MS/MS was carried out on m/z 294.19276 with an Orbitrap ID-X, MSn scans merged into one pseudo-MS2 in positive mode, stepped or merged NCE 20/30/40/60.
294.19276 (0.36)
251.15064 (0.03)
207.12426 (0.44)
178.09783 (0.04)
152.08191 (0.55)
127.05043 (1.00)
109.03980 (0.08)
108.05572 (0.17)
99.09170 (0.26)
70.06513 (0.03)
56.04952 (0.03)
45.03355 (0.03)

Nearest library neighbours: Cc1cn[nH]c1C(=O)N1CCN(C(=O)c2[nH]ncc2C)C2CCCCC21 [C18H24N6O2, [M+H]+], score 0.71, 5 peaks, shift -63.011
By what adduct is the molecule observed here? [M+H]+
Give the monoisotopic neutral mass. 293.1852
Empirical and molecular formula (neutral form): C14H23N5O2
Formula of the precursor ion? C14H24N5O2+
Groups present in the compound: amide, tertiary amine, piperazine, imidazole
Tentative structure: n1cn(C)cc1C(=O)N1CCN(CC(=O)NC(C)C)CC1
